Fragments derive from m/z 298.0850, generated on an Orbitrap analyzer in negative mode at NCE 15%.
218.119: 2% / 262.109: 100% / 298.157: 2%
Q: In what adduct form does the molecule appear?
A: [M+Cl]-
Q: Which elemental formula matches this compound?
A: C14H17NO4
Q: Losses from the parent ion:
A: ClH (hydrogen chloride) to 262.109
Q: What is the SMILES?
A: c1cc(C(=O)NC2CCOC2(C)C)ccc1C(=O)O
Q: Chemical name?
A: 4-[(2,2-dimethyloxolan-3-yl)carbamoyl]benzoic acid
